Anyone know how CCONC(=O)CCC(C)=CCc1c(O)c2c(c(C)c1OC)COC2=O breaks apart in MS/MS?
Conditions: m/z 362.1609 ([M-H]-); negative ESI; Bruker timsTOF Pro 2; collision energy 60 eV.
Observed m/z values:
strong (>30%): 159.045 [C10H7O2-] 187.076 [C12H11O2-] 191.035 [C10H7O4-] 201.092 [C13H13O2-] 203.035 245.082 [C14H13O4-]
medium (5-30%): 131.050 [C9H7O-] 199.076 [C13H11O2-]
